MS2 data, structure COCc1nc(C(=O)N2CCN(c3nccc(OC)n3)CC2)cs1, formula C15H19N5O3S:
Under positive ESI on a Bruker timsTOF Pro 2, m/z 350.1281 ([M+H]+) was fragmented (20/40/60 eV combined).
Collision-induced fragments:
**Tall (>30%)** 156.012 [C6H6NO2S+] 350.129 [C15H20N5O3S+]
**Medium (5-30%)** 98.006 [C4H4NS+] 126.001 [C5H4NOS+] 127.009 150.067 [C7H8N3O+] 152.083 [C7H10N3O+] 167.028 [C7H7N2OS+] 192.101 199.054 [C8H11N2O2S+] 318.102 [C14H16N5O2S+]
**Short (<5%)** 109.040 [C5H5N2O+] 155.028 [C6H7N2OS+] 158.008 164.082 [C8H10N3O+]
CCS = 173.0
